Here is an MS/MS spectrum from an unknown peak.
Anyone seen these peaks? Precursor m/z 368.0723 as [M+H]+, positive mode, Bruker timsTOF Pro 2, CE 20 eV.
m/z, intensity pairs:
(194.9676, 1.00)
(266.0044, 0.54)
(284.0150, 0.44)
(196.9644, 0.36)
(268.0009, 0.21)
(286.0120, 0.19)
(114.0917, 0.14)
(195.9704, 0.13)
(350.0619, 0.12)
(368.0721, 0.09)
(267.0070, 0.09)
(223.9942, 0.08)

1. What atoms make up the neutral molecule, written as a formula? C17H18ClNO4S
2. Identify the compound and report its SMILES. O=C(O)CCN(C(=O)c1sc2ccccc2c1Cl)C1CCOCC1
